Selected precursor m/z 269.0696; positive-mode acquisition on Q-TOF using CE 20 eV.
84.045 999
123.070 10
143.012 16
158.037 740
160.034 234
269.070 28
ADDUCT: [M+H]+
FORMULA: C12H13ClN2O3
FRAGMENTS: 158.037 C7H9ClNO+, 84.045 C4H6NO+
SMILES: COc1ccc(Cl)cc1NC(=O)C1CCC(=O)N1
